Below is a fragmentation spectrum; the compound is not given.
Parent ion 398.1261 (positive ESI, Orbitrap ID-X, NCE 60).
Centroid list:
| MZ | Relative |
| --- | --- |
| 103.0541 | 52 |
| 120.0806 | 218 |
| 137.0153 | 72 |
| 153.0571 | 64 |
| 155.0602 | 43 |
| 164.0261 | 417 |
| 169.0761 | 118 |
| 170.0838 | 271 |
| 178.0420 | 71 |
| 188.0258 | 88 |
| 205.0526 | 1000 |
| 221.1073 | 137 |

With [M+H]+ as the ion type, we get M = 398.1261 - 1.0073 = 397.1188.
Elemental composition C21H20ClN3O3 (-1.2 ppm, RDBE 13), picked from 74 formulas within 5 ppm.
Interpretation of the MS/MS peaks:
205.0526 C11H10ClN2+, loss of C10H11NO3
188.0258 C11H7ClN+, loss of C10H14N2O3
170.0838 C11H10N2+, loss of C10H11ClNO3
169.0761 C11H9N2+, loss of C10H12ClNO3
120.0806 C8H10N+, loss of C13H11ClN2O3; phenylalanine immonium
Pieces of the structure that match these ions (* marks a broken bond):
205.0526 *Cc1c(-c2ccc(Cl)cc2)n[nH]c1C
170.0838 *Cc1c(-c2ccc(*)cc2)n[nH]c1C
169.0761 *Cc1c(-c2ccc(*)cc2)n[nH]c1C
120.0806 *NC(*)Cc1ccccc1
Note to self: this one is c1cccc(CC(NC(=O)Cc2c(-c3ccc(Cl)cc3)n[nH]c2C)C(=O)O)c1, C21H20ClN3O3.
Be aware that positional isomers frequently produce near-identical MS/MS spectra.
